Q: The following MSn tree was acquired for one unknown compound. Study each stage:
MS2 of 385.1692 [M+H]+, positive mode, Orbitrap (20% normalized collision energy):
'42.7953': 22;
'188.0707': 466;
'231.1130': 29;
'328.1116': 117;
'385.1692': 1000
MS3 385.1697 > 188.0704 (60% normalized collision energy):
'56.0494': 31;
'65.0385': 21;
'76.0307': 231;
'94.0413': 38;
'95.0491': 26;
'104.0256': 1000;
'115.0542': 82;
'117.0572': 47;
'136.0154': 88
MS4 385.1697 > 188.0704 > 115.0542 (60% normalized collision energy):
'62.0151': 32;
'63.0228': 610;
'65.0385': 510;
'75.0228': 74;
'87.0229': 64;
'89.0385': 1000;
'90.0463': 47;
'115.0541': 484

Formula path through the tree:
C20H25N4O2S+ -(C9H15N3S)-> C11H10NO2+
Suggest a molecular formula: C20H24N4O2S
Molecular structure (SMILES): Cc1csc(N2CCN(C(=O)c3ccc(C(=O)NC4CC4)cc3)CC2C)n1
